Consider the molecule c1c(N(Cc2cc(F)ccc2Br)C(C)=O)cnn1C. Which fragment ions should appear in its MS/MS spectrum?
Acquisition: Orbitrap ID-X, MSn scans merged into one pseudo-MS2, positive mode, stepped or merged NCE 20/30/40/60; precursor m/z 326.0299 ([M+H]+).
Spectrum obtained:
57.013	52
62.015	49
70.052	31
81.013	51
97.063	61	C4H7N3+
107.029	459	C7H4F+
108.037	511	C7H5F+
110.071	59	C5H8N3+
152.082	69	C7H10N3O+
186.955	999	C7H5BrF+
284.019	81	C11H12BrFN3+
326.029	300	C13H14BrFN3O+
